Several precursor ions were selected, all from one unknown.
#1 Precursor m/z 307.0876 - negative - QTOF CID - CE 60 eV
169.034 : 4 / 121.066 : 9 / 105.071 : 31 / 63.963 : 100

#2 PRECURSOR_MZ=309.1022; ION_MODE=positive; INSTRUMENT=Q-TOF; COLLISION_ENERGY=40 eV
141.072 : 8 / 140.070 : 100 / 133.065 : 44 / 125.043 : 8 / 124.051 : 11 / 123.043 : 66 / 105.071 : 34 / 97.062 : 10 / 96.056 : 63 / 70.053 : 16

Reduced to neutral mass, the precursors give 308.0949 from 307.0876 as [M-H]-, 308.0949 from 309.1022 as [M+H]+.
Formula: C13H16N4O3S
Fragments: from the [M-H]- precursor, 169.034 C8H9O2S-, 105.071 C8H9-, 63.963 O2S-
Smiles: Cc1ccc(C)c(S(=O)(=O)Nc2c(C(N)=O)n[nH]c2C)c1
